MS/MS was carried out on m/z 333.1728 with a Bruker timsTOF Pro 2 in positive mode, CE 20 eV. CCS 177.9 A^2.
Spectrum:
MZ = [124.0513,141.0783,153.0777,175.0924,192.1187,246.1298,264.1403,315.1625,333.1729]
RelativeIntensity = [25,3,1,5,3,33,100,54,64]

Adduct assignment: [M+H]+
Which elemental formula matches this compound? C17H21FN4O2
Structure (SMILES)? c1c(F)cccc1CC1(O)CCN(C(=O)CCn2cncn2)CC1
